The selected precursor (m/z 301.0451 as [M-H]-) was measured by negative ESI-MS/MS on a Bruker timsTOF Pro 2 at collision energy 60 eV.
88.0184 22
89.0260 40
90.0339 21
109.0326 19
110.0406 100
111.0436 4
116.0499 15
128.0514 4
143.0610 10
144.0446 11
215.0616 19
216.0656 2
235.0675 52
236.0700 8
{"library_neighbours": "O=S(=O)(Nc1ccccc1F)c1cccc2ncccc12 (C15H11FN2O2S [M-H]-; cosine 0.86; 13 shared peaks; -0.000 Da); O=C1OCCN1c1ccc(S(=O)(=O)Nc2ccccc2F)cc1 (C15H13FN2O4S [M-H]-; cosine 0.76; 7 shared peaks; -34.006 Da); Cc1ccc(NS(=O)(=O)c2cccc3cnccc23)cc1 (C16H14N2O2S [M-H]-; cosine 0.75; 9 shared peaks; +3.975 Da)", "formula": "C15H11FN2O2S", "groups": "aniline nitrogen; sulfonamide; benzene ring; pyridine; aryl fluoride", "name": "N-(3-fluorophenyl)quinoline-6-sulfonamide", "smiles": "O=S(=O)(Nc1cccc(F)c1)c1ccc2ncccc2c1"}
